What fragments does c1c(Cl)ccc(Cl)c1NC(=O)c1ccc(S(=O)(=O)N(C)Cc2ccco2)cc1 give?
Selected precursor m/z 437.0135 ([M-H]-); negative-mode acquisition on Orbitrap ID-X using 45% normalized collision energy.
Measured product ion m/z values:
262.9911|100, 170.0277|9 <C7H8NO2S->, 185.9514|9 <C7H2Cl2NO->, 437.0150|6 <C19H15Cl2N2O4S->, 292.0179|4,
187.9673|3 <C7H4Cl2NO->, 174.0229|3 <C6H8NO3S->, 135.0082|3, 139.9935|3, 141.0011|3 <C6H5O2S->,
231.0089|2
